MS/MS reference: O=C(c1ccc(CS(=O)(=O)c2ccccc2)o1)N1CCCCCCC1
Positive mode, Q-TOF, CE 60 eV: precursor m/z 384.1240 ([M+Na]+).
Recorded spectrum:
strong (>30%): 81.034
medium (5-30%): 192.139 95.050
weak (<5%): 112.114 108.044
Ion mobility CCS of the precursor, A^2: 192.4
